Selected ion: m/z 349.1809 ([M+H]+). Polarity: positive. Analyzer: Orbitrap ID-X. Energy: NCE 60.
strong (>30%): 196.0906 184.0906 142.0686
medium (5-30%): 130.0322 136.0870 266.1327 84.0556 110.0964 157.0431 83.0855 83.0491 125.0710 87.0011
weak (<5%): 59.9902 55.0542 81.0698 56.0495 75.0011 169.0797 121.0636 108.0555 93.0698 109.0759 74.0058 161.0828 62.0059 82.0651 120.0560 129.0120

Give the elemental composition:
C16H24N6OS
Groups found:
alcohol; aniline nitrogen; piperidine
Annotation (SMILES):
Cn1ncnc1C1(O)CCN(c2nc(C3CCCCC3)ns2)CC1
